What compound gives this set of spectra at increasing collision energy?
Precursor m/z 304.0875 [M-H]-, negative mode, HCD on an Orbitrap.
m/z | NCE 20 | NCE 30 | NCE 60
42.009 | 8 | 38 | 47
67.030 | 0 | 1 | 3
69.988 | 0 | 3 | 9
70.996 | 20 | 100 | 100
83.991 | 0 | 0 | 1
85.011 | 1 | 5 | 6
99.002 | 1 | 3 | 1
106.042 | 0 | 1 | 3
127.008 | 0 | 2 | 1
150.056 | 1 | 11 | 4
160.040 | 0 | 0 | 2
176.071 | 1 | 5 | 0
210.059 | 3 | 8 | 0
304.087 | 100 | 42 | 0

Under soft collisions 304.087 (C13H14N5O2S-) leads; under hard collisions 70.996 (C3H3S-) leads.
Main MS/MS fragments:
150.056 C8H8NO2-, 70.996 C3H3S-
Assigned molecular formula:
C13H15N5O2S
Any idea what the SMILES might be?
N1(C(=O)c2ccc(OC)cc2)CCSCC1c1nn[nH]n1
